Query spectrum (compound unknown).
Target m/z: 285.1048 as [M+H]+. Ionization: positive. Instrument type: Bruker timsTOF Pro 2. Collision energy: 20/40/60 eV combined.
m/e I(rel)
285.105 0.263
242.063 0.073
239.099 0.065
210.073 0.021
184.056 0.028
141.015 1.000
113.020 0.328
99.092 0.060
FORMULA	C13H14F2N2O3
GROUPS	carboxylic acid; amide; tertiary amine; benzene ring; piperazine; aryl fluoride
SMILES	O=C(O)CN1CCN(C(=O)c2ccc(F)cc2F)CC1
